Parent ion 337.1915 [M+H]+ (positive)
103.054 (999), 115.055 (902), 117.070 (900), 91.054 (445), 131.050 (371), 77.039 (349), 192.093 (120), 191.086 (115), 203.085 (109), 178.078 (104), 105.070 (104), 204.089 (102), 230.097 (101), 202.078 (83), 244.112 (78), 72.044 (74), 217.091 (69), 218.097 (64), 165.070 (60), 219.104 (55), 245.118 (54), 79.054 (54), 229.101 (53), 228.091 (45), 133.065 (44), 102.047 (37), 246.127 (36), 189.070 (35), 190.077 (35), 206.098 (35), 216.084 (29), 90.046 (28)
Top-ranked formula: C21H24N2O2. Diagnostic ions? 91.054 = benzyl/tropylium; 77.039 = phenyl. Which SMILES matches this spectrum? CN(C)C(=O)c1cccc(CCNC(=O)C2(c3ccccc3)CC2)c1. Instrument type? Bruker timsTOF Pro 2. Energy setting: 60 eV. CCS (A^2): 178.8.
